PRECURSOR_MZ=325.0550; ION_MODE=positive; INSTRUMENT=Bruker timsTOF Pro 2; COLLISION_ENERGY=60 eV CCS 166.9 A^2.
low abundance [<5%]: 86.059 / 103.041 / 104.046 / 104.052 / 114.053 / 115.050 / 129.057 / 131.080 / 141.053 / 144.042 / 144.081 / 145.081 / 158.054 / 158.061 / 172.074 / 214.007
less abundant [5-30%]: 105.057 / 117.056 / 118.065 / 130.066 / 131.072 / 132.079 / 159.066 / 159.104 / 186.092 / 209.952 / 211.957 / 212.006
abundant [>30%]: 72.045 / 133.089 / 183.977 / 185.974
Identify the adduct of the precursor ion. [M+H]+. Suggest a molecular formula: C14H17BrN2O2. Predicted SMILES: CC(=O)NCCC(=O)N1CCCc2cc(Br)ccc21.
